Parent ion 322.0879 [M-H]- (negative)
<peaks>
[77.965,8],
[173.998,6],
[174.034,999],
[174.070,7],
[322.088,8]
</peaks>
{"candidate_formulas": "C12H22NO5PS (-1.4 ppm), C13H22ClNO4S (-2.0 ppm), C14H17N3O4S (+3.7 ppm); 34 CHNOPSFCl formulas within 5 ppm", "formula": "C14H17N3O4S", "smiles": "Cc1c(S(=O)(=O)NCC(C(=O)O)c2ccccc2)cnn1C", "instrument": "Orbitrap ID-X", "collision_energy": "NCE 15"}
